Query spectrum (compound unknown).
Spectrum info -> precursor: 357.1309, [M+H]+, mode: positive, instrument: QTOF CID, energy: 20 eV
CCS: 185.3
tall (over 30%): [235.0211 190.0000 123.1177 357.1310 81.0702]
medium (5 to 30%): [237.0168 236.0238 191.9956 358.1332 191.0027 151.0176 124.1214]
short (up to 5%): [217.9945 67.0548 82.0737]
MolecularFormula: C16H24N2O3S2
In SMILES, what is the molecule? CC(NC(=O)CN(C)S(=O)(=O)c1cccs1)C1CC2CCC1C2
